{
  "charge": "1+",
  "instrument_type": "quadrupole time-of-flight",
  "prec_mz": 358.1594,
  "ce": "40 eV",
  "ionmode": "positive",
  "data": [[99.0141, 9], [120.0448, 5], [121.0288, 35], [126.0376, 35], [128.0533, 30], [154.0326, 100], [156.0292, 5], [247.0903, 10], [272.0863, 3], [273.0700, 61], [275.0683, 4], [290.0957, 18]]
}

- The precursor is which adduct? [M+H]+
- Monoisotopic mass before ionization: 357.1511
- Peak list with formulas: 273.0700 C14H13N2O2S+; 154.0326 C7H8NOS+; 126.0376 C6H8NS+
- Precursor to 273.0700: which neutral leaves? C5H11N
- Best-fit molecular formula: C19H23N3O2S
- Rings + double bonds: 10
- Groups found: amide; benzene ring; thiazole
- In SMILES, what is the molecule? CCCc1ncc(C(=O)Nc2ccc(C(=O)NC3CCCC3)cc2)s1
